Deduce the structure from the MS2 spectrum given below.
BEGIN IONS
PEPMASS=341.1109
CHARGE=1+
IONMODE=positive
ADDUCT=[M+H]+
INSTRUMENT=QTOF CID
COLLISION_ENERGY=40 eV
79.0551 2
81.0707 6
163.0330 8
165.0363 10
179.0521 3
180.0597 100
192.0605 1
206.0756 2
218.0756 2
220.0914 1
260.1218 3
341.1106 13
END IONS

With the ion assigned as [M+H]+, the free molecule has mass 341.1109 - 1.0073 = 340.1036.
Mass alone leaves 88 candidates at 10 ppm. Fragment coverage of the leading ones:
C7H17F4N6O3P +0.1 ppm, 100%
C16H15F3N2O3 +0.4 ppm, 100%
C17H19F2O3P -1.1 ppm, 100%
C14H20N4O2S2 +2.5 ppm, 100%
C12H17N6O4P -3.7 ppm, 100%
Product-ion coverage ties C14H20N4O2S2 with C16H15F3N2O3; formula assigned as C14H20N4O2S2 (+2.5 ppm, RDBE 7).
Given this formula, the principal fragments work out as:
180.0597 C8H10N3S+, loss of C6H11NO2S
163.0330 C8H7N2S+, loss of C6H14N2O2S
81.0707 C6H9+, loss of C8H12N4O2S2
Solution: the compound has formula C14H20N4O2S2 and SMILES C1CC(CS(N)(=O)=O)CC1Nc1ncnc2sc(CC)cc12.
